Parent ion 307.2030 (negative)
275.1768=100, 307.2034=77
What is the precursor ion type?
[M-H]-
Formula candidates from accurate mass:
C17H28N2O3 (+0.9 ppm), C10H28N8OS (-1.3 ppm), C11H29N6O2P (+4.3 ppm), C13H24N8O (+9.6 ppm); 14 CHNOPSFCl formulas within 10 ppm
Which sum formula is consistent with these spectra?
C17H28N2O3
The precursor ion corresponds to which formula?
C17H27N2O3-
MS2 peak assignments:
275.1768 C16H23N2O2-
Groups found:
amide, methoxy
Translate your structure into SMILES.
COCC(NC(=O)C12CC3CC(C)(CC(C)(C3)C1)C2)C(N)=O
Which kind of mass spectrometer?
Bruker timsTOF Pro 2
Which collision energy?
20 eV
CCS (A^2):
178.4
